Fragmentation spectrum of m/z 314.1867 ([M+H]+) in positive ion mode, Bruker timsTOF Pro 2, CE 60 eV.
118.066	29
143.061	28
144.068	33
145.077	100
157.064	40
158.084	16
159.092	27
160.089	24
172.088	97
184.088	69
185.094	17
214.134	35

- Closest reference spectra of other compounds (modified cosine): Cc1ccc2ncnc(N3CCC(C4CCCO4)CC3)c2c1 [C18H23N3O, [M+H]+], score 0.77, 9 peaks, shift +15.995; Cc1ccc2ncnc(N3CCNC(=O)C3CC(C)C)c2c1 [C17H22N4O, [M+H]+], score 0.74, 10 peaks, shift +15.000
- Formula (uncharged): C18H23N3O2
- MS2 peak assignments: 214.134 C13H16N3+; 184.088 C11H10N3+; 172.088 C10H10N3+; 160.089 C9H10N3+; 145.077 C9H9N2+; 144.068 C9H8N2+; 143.061 C9H7N2+
- Assigned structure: Cc1ccc2ncnc(N3CCCC3C(=O)OC(C)(C)C)c2c1
- Annotated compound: tert-butyl (2S)-1-(6-methylquinazolin-4-yl)pyrrolidine-2-carboxylate
